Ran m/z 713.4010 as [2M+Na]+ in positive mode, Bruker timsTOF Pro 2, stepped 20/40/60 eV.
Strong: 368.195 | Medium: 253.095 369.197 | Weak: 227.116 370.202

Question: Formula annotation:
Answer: C19H27N3O3
Question: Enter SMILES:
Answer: O=C(NCc1ccc(N2CCCCC2=O)cc1)NC1CCCCC1O
